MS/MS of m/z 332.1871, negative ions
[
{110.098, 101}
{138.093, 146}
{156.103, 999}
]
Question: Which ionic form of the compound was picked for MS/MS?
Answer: [M-H]-
Question: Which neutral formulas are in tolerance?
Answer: C12H27N7O2S (-1.0 ppm), C19H27NO4 (+1.1 ppm), C17H29F2NOS (+1.8 ppm), C12H24FN7O3 (+5.7 ppm), C17H26F3NO2 (+8.4 ppm); 21 CHNOPSFCl formulas within 10 ppm
Question: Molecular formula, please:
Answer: C19H27NO4
Question: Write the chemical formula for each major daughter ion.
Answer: 156.103 C8H14NO2-, 138.093 C8H12NO-, 110.098 C7H12N-
Question: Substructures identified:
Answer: carboxylic acid; amide; methoxy; benzene ring; piperidine
Question: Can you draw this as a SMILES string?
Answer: COc1cccc(C(C)CC(=O)N2CCCCC2CCC(=O)O)c1
Question: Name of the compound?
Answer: 3-{1-[3-(3-methoxyphenyl)butanoyl]piperidin-2-yl}propanoic acid
Question: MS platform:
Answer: Bruker timsTOF Pro 2
Question: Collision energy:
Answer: 40 eV
Question: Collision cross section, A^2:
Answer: 181.4
